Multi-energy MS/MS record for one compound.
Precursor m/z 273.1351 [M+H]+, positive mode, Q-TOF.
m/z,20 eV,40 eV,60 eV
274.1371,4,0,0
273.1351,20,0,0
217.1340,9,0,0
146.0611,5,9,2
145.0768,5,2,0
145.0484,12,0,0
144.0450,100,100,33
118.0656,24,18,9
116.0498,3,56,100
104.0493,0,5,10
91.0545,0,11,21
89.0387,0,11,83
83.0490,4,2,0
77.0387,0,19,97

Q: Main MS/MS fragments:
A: 77.0387 C6H5+
Q: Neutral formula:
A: C14H16N4O2
Q: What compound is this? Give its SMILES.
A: C(=O)(NCC1CCOC1)c1cn(-c2ccccc2)nn1
